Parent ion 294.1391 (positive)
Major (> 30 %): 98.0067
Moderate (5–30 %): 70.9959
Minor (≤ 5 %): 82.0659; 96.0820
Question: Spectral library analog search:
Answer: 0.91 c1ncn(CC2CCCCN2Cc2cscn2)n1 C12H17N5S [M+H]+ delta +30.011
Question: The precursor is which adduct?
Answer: [M+H]+
Question: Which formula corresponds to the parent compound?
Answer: C13H19N5OS
Question: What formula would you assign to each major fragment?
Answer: 98.0067 C4H4NS+
Question: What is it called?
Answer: N,N-dimethyl-5-{1-[(1,3-thiazol-5-yl)methyl]piperidin-4-yl}-1,2,4-oxadiazol-3-amine
Question: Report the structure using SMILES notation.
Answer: CN(C)c1noc(C2CCN(Cc3cncs3)CC2)n1
Question: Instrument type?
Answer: Bruker timsTOF Pro 2
Question: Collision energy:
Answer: 60 eV
Question: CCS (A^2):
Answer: 166.0
